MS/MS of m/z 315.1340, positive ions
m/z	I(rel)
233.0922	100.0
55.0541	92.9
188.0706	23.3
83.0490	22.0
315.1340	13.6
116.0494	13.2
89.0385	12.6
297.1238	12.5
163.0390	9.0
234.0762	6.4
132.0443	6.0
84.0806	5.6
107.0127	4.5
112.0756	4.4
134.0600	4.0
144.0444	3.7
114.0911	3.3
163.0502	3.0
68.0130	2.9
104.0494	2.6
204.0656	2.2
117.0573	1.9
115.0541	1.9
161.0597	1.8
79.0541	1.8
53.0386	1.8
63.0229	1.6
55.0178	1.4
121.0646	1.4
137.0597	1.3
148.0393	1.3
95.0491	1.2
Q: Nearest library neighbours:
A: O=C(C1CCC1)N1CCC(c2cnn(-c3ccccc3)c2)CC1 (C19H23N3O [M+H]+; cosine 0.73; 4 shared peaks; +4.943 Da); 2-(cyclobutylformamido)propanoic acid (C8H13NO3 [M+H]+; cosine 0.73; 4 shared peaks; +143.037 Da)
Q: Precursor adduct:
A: [M+H]+
Q: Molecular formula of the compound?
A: C17H18N2O4
Q: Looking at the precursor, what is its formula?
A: C17H19N2O4+
Q: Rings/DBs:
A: 10
Q: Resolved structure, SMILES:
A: O=C(NCc1cc(-c2ccc3c(c2)OCCO3)on1)C1CCC1
Q: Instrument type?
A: Orbitrap ID-X, MSn scans merged into one pseudo-MS2
Q: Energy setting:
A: merged NCE 20/30/40/60
